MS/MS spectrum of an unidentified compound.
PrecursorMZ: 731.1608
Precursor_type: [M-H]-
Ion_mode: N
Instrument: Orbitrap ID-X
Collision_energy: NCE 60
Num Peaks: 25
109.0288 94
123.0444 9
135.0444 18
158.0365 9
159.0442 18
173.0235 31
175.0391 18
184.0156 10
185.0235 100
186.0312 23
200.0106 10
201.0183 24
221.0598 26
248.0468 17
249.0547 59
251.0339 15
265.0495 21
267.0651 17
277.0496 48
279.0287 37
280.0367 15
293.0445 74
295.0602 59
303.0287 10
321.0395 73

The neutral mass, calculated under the [M-H]- assumption, is 731.1608 + 1.0073 = 732.1681 Da.
Candidates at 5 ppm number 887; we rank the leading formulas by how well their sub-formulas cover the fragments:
C40H22F2N8O5 -0.1 ppm, 100%
C31H33N4O15P +0.1 ppm, 100%
C43H34Cl2O7 -0.1 ppm, 100%
C37H32O16 -1.3 ppm, 100%
Fragment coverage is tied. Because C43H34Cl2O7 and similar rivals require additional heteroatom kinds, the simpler C37H32O16 is chosen (-1.3 ppm; RDBE 22).
Fragment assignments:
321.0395 C18H9O6-, loss of C19H22O10
295.0602 C17H11O5-, loss of C20H20O11
293.0445 C17H9O5-, loss of C20H22O11
279.0287 C16H7O5-, loss of C21H24O11
277.0496 C17H9O4-, loss of C20H22O12
249.0547 C16H9O3-, loss of C21H22O13
185.0235 C11H5O3-, loss of C26H26O13
173.0235 C10H5O3-, loss of C27H26O13
109.0288 C6H5O2-, loss of C31H26O14
For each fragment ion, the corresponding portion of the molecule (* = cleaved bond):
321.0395 *C(=O)C=Cc1ccc(O)c2c1C(C(*)=O)C(c1ccc(O)c(O)c1)O2
Which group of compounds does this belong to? 2-arylbenzofuran flavonoids
Here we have 9'-Methyl lithospermate B, C37H32O16, whose SMILES is COC(=O)C(Cc1ccc(O)c(O)c1)OC(=O)C=Cc1ccc(O)c2c1C(C(=O)OC(Cc1ccc(O)c(O)c1)C(=O)O)C(c1ccc(O)c(O)c1)O2.
